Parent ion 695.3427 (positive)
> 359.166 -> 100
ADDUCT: [2M+Na]+
NEUTRAL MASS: 336.1762
FORMULA: C17H22F2N4O
PRECURSOR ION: C34H44F4N8NaO2+
FRAGMENTS: 359.166 C17H22F2N4NaO+
RDBE: 8
INSTRUMENT: Bruker timsTOF Pro 2
COLLISION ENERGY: 20/40/60 eV combined
CCS: 248.0
